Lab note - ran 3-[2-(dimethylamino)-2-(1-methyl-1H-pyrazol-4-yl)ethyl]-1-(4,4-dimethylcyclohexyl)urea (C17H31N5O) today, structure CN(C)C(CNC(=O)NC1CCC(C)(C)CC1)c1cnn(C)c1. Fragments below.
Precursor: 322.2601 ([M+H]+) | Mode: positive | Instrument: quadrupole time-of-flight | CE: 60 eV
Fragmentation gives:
68.049 (96, C4H6N+), 69.070 (115, C5H9+), 70.065 (25, C4H8N+), 80.049 (307, C5H6N+), 81.045 (66, C4H5N2+), 82.052 (326, C4H6N2+), 83.060 (952, C4H7N2+), 92.037 (21, C5H4N2+), 93.045 (54, C5H5N2+), 95.060 (535, C5H7N2+), 97.076 (736, C5H9N2+), 107.061 (157, C6H7N2+), 108.059 (39, C7H8O+), 109.064 (400, C7H9O+), 124.087 (999, C6H10N3+), 150.067 (43, C7H8N3O+)
Ion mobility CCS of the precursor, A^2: 190.4
